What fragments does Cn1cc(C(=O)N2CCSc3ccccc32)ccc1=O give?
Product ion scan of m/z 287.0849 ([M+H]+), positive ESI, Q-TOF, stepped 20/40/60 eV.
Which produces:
287.0854 (1000) | 227.0820 (185) | 259.0543 (154) | 109.0526 (128) | 138.0554 (127) | 136.0400 (68) | 80.0495 (57) | 81.0571 (42) | 108.0448 (38) | 136.0221 (32) | 244.0306 (32) | 150.0010 (32) | 184.0644 (31) | 216.0376 (25) | 212.0586 (23) | 200.0171 (23)
Ion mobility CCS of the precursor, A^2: 164.0
